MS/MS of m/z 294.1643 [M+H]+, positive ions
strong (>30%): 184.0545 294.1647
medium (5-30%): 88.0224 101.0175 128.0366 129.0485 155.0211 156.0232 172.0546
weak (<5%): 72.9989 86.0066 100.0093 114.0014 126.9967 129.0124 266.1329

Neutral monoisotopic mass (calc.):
293.1562
Formula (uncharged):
C15H23N3OS
Major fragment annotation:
266.1329 C13H20N3OS+; 184.0545 C7H10N3OS+; 172.0546 C6H10N3OS+; 156.0232 C5H6N3OS+; 129.0485 C5H9N2S+; 126.9967 C4H3N2OS+; 114.0014 C4H4NOS+; 101.0175 C3H5N2S+
Which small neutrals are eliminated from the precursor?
C2H4 (ethylene) to 266.1329
Identify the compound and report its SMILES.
c1(NCC)ncc(C(=O)N2CC3(CCC3)C2C(C)C)s1
MS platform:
Bruker timsTOF Pro 2
Which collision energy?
stepped 20/40/60 eV
Collision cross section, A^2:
177.4
